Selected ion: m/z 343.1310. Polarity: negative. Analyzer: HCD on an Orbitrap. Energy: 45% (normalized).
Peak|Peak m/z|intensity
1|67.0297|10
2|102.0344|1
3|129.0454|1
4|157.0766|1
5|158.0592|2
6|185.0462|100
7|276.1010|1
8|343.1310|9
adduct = [M-H]-
formula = C19H16N6O
smiles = O=C(Nc1cc(-c2ccncc2)[nH]n1)c1ccc(Cn2cccn2)cc1
